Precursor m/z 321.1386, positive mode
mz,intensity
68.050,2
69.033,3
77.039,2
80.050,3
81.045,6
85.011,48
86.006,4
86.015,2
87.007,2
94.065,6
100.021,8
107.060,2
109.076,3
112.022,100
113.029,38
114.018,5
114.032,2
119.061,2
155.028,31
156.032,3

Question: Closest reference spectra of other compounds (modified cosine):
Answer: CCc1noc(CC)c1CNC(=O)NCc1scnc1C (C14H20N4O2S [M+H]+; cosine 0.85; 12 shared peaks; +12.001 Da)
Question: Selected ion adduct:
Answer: [M+H]+
Question: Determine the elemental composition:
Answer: C15H20N4O2S
Question: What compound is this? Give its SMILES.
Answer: CCn1cc(C2OCCC2C(=O)NCc2scnc2C)cn1
Question: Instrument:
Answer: Bruker timsTOF Pro 2
Question: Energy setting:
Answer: 60 eV
Question: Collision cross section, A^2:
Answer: 175.3
